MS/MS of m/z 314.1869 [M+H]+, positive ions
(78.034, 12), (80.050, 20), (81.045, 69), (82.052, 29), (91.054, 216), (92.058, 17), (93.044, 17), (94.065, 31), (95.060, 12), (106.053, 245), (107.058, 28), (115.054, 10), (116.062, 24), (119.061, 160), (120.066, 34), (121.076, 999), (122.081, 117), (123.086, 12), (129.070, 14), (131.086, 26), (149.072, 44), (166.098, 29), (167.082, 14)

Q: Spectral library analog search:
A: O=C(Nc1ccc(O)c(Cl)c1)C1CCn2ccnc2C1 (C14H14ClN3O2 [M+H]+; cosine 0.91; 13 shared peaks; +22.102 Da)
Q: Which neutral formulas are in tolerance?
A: C18H23N3O2 (+1.9 ppm), C15H27ClF3N (+3.9 ppm), C8H24FN9OS (-3.9 ppm), C17H28ClNO2 (-3.9 ppm), C14H29ClFNO3 (-7.6 ppm); 26 CHNOPSFCl formulas within 10 ppm
Q: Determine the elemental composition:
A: C18H23N3O2
Q: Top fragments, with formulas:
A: 121.076 C7H9N2+, 106.053 C6H6N2+, 91.054 C7H7+
Q: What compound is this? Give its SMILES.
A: CC(NC(=O)C1CCn2ccnc2C1)C(O)Cc1ccccc1
Q: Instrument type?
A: Bruker timsTOF Pro 2
Q: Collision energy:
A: 60 eV
Q: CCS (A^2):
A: 177.3
